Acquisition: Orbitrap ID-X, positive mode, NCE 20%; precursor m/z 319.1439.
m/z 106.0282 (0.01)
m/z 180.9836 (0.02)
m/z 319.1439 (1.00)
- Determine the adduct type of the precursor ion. [M+H]+
- Formula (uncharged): C20H18N2O2
- What's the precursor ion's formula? C20H19N2O2+
- Putative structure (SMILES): N(C(=O)c1ccncc1)c1ccc(Oc2ccc(C)c(C)c2)cc1
- Compound: N-[4-(3,4-dimethylphenoxy)phenyl]isonicotinamide
